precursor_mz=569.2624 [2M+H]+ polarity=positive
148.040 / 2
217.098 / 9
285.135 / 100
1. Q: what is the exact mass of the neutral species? 284.1273
2. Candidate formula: C15H16N4O2
3. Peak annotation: 285.135 C15H17N4O2+, 217.098 C12H13N2O2+
4. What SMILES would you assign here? NC(=O)c1ccc(C(=O)N2CCCC2c2cn[nH]c2)cc1
5. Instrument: Bruker timsTOF Pro 2
6. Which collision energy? 20 eV
7. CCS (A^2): 230.1
